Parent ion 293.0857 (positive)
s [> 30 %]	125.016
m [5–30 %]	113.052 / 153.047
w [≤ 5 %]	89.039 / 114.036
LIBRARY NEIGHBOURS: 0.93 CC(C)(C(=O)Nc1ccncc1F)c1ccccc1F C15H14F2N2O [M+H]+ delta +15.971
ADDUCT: [M+H]+
NEUTRAL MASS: 292.0779
FORMULA: C15H14ClFN2O
PRECURSOR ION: C15H15ClFN2O+
RDBE: 9
SMILES: CC(C)(C(=O)Nc1ccncc1F)c1ccccc1Cl
INSTRUMENT: Bruker timsTOF Pro 2
COLLISION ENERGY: 40 eV
CCS: 164.6
